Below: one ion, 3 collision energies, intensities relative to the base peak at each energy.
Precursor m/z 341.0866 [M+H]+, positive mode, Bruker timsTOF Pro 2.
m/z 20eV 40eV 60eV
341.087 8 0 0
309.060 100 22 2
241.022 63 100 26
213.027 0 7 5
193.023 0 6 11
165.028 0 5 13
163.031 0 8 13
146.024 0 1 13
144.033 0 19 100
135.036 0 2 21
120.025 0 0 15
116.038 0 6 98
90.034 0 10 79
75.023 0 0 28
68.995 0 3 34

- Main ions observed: 309.060 C13H8F3N4O2+, 75.023 C6H3+, 68.995 CF3+
- Candidate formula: C14H11F3N4O3
- Which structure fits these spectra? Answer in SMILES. COC(C)c1noc(-c2ccc(-c3noc(C(F)(F)F)n3)cc2)n1
